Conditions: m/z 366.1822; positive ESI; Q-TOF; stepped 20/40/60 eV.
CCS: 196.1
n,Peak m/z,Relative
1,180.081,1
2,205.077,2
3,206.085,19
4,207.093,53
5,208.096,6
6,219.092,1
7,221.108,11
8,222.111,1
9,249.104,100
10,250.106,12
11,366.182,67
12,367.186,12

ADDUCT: [M+H]+
FORMULA: C21H23N3O3
GROUPS: amide; benzene ring; imidazole
SMILES: O=C(CCc1nc2ccccc2n1-c1ccccc1)NCC1COCCO1
